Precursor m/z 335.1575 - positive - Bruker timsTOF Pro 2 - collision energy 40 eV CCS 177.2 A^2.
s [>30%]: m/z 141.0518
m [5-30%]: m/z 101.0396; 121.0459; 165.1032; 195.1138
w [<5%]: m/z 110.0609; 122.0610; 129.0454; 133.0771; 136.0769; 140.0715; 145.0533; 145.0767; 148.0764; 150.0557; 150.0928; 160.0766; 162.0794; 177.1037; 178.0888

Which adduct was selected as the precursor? [M+H]+. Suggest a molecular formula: C18H20F2N2O2. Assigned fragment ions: 195.1138 C10H15N2O2+; 141.0518 C8H7F2+; 140.0715 C7H10NO2+. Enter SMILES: COc1ccc(C2OCCC2NC(C)c2ccc(F)cc2F)cn1.
